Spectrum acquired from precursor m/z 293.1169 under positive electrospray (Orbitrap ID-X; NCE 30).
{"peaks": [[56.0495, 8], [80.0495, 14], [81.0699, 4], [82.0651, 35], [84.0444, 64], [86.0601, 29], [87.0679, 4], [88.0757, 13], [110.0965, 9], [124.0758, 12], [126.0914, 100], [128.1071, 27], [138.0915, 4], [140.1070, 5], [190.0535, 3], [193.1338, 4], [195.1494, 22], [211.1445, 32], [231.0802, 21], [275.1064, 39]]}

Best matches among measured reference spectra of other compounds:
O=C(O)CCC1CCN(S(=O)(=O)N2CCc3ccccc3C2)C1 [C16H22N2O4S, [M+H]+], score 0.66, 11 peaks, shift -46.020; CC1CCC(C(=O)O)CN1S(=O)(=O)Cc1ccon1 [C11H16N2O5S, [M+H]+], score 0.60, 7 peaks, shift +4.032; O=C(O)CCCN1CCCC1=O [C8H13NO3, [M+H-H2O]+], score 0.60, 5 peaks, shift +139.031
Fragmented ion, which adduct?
[M+H]+
Formulas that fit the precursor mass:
C6H19Cl2FN8 (+0.8 ppm), C19H16O3 (-1.1 ppm), C11H20N2O5S (+1.1 ppm), C10H18FN4O3P (-1.5 ppm), C11H18ClFN4O2 (-2.1 ppm); 19 CHNOPSFCl formulas within 5 ppm
Candidate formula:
C11H20N2O5S
Label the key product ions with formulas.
275.1064 C11H19N2O4S+; 126.0914 C7H12NO+; 86.0601 C4H8NO+; 84.0444 C4H6NO+; 82.0651 C5H8N+
Give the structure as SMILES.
O=C(O)CCC1CCN(S(=O)(=O)N2CCOCC2)C1
